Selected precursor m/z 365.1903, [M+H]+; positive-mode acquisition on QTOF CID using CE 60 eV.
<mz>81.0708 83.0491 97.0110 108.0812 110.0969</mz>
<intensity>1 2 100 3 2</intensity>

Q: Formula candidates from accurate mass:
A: C19H28N2O3S (+2.6 ppm), C13H29N6O2PS (+5.5 ppm), C20H29O4P (+7.4 ppm); 56 CHNOPSFCl formulas within 10 ppm
Q: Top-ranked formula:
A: C19H28N2O3S
Q: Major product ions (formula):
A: 97.0110 C5H5S+
Q: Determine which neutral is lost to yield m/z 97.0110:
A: C14H24N2O3
Q: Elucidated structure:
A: O=C(COCC1CCOC1)N(Cc1ccsc1)C1CC12CCNCC2
Q: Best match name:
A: N-{6-azaspiro[2.5]octan-1-yl}-2-[(oxolan-3-yl)methoxy]-N-[(thiophen-3-yl)methyl]acetamide
